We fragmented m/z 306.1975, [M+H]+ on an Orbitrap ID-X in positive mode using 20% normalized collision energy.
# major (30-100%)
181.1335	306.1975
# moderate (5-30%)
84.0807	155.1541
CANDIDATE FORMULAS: C17H24FN3O (-0.4 ppm), C12H24F5N3 (+3.9 ppm), C14H25F2N3O2 (-4.1 ppm); 7 CHNOPSFCl formulas within 5 ppm
FORMULA: C17H24FN3O
PRECURSOR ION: C17H25FN3O+
SMILES: Cc1c(F)cccc1NC(=O)N1CCC(CN2CCCC2)C1
